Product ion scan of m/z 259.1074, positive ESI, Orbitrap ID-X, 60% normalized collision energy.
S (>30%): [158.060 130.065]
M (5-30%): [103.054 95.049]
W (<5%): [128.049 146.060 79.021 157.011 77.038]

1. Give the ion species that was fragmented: [M+H]+
2. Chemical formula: C14H14N2O3
3. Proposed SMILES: Cn1cc(C(=O)NC2(C(=O)O)CC2)c2ccccc21
